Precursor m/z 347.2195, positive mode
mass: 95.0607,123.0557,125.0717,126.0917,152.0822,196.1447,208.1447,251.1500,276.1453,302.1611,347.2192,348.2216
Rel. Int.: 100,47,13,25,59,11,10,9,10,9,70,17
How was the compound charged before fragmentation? [M+H]+
MONOISOTOPIC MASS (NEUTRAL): 346.2117
Write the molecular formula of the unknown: C17H26N6O2
Major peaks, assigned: 152.0822 C7H10N3O+; 123.0557 C6H7N2O+; 95.0607 C5H7N2+
Which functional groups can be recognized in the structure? amide, tertiary amine, morpholine, imidazole, pyrazole
Deduced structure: CCN1CCOC(CNC(=O)Cc2nc[nH]c2C)C1c1ccnn1C
MS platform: Bruker timsTOF Pro 2
Which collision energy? stepped 20/40/60 eV
CCS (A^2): 179.8
